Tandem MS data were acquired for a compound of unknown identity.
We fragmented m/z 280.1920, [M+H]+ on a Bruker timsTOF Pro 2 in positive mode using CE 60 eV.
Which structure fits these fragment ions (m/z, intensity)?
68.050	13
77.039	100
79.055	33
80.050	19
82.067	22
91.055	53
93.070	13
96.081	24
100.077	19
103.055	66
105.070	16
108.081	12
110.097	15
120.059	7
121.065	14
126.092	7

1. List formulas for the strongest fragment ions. 103.055 C8H7+, 91.055 C7H7+, 77.039 C6H5+
2. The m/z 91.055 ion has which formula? C7H7+
3. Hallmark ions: 91.055 = benzyl/tropylium, 77.039 = phenyl
4. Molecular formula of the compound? C16H25NO3
5. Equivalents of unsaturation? 5
6. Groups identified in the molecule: alcohol, methoxy, tertiary amine, benzene ring, pyrrolidine
7. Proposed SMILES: CCc1cccc(OCCN2CC(OC)CC2CO)c1
